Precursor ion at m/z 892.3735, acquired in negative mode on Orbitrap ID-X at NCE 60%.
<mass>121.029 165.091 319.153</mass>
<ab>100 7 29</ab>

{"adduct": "[M+HCOO]-", "neutral_mass": "847.3779", "formula": "C46H57NO14", "class": "Prenol lipids", "groups": "ester, amide, ketone, alcohol, benzene ring", "smiles": "CCCCCC(=O)NC(c1ccccc1)C(O)C(=O)OC1CC2(O)C(OC(=O)c3ccccc3)C3C4(OC(C)=O)COC4CC(O)C3(C)C(=O)C(OC(C)=O)C(=C1C)C2(C)C", "name": "Taxol C", "reported_from": "Taxus cuspidata, Taxus baccata, Taxus wallichiana, Taxus canadensis"}
